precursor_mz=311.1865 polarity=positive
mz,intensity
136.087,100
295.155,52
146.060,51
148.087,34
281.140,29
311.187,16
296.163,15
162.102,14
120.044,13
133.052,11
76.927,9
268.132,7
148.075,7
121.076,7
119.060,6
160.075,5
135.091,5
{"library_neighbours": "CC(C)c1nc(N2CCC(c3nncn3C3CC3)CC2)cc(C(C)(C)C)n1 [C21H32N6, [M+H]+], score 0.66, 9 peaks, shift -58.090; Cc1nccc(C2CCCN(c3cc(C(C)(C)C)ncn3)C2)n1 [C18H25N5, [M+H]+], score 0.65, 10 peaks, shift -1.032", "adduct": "[M+H]+", "formula": "C18H22N4O", "smiles": "COc1ccccc1N1CCN(c2ccnc(C3CC3)n2)CC1", "instrument": "Orbitrap ID-X", "collision_energy": "NCE 60%"}
